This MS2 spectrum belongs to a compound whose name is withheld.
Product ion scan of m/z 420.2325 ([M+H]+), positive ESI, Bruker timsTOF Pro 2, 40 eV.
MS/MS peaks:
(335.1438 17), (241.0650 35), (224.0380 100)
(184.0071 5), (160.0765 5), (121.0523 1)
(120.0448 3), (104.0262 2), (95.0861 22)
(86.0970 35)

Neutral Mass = 419.2243
Precursor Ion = C22H34N3O3S+
Fragments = 335.1438 C17H23N2O3S+; 224.0380 C10H10NO3S+; 184.0071 C7H6NO3S+; 95.0861 C7H11+; 86.0970 C5H12N+
Neutral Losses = C5H11N (piperidine) to 335.1438
Formula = C22H33N3O3S
Rdbe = 8
Groups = amide; tertiary amine; sulfonamide; benzene ring; piperidine
Smiles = O=C(NCC1(N2CCCCC2)CCCCC1)c1ccc(S(=O)(=O)NC2CC2)cc1
Name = 4-(cyclopropylsulfamoyl)-N-{[1-(piperidin-1-yl)cyclohexyl]methyl}benzamide
